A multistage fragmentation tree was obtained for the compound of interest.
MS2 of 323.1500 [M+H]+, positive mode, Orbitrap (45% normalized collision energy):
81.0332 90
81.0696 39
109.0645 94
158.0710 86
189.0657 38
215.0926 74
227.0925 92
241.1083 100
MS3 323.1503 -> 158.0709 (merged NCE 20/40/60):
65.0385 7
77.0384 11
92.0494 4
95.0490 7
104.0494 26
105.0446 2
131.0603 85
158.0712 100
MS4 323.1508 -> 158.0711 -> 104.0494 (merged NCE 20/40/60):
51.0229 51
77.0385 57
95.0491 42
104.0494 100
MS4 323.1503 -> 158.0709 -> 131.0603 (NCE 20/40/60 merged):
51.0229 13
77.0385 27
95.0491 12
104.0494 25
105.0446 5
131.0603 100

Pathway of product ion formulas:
C18H19N4O2+ -(C9H11NO2)-> C9H8N3+ -(C2H2N2)-> C7H6N+
C18H19N4O2+ -(C9H11NO2)-> C9H8N3+ -(CHN)-> C8H7N2+
- So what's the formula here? C18H18N4O2
- Output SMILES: CC(Cc1ccco1)N1CC(O)=C(c2nc3ccccc3[nH]2)C1=N
